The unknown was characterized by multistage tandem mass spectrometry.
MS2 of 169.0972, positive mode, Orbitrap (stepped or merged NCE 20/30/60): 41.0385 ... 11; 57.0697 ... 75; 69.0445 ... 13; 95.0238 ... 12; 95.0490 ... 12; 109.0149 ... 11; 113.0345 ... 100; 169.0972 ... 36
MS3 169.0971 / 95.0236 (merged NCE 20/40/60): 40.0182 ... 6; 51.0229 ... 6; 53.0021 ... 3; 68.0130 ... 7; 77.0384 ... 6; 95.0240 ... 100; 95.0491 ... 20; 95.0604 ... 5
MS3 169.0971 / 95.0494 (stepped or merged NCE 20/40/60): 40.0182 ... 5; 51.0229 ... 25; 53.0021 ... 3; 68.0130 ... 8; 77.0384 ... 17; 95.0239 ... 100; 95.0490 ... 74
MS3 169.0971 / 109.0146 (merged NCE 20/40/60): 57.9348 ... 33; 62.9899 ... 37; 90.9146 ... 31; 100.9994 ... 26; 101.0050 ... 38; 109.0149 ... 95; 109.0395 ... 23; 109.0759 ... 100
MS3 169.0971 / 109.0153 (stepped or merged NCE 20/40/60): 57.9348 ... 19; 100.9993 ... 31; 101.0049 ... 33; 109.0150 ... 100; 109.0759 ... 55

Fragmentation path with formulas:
C8H13N2O2+, minus C4H10O gives C4H3N2O+
C8H13N2O2+, minus C3H10N gives C5H3NO2+
Anyone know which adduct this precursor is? [M+H]+. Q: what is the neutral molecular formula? C8H12N2O2. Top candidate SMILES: CC(C)Cn1cc(C(=O)O)cn1.
